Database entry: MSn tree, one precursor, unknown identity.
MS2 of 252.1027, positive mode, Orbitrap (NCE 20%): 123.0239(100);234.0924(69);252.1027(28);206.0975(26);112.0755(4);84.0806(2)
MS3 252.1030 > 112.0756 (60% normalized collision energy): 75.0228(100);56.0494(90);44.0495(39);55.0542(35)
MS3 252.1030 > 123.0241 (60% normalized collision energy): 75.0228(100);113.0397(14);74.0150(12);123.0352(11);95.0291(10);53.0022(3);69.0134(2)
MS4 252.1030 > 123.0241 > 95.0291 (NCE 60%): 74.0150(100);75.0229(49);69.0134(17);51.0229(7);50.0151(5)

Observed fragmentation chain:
C13H15FNO3+ -(C7H5FO2)-> C6H10NO+
C13H15FNO3+ -(C6H11NO2)-> C7H4FO+ -(CO)-> C6H4F+
- Fragmented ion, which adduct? [M+H]+
- Formula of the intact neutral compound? C13H14FNO3
- Putative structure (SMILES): c1cccc(F)c1C(=O)N1CCCC(C(=O)O)C1
